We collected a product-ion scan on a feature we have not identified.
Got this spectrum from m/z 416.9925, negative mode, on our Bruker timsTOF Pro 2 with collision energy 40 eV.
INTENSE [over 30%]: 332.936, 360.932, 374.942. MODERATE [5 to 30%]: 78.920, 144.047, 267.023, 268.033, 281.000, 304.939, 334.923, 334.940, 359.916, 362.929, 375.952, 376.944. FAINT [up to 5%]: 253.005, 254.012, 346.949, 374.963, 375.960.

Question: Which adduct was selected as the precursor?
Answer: [M-H]-
Question: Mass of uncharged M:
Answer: 417.9987
Question: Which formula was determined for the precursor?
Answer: C18H14BrN2O3S-
Question: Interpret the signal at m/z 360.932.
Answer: C14H6BrN2O3S-
Question: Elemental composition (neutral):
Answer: C18H15BrN2O3S
Question: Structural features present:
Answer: methoxy; benzene ring; thiophene; pyrimidine; aryl bromide
Question: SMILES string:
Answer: C=CCOc1ccc(C=Cc2nc3sc(Br)cc3c(=O)[nH]2)cc1OC
